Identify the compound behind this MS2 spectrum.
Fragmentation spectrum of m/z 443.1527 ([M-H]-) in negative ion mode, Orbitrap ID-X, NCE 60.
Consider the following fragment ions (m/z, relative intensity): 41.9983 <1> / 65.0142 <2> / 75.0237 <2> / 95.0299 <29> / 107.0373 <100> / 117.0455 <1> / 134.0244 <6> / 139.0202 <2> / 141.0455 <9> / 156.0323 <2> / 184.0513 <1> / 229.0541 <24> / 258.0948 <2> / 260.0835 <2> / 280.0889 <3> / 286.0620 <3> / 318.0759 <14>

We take [M-H]-, so the intact neutral weighs 443.1527 + 1.0073 = 444.1600 Da.
Mass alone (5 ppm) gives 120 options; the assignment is C25H21FN4O3, error +0.5 ppm, RDBE 17.
Proposed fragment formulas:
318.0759 C17H10N4O3-, loss of C8H10F
229.0541 C11H6FN4O-, loss of C14H14O2
141.0455 C9H5N2-, loss of C16H15FN2O3
134.0244 C7H4NO2-, loss of C18H16FN3O
95.0299 C6H4F-, loss of C19H16N4O3
In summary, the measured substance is CCOc1ccc(NC(=O)c2cnn(-c3ccccc3)c2NC(=O)c2ccccc2F)cc1, of composition C25H21FN4O3.
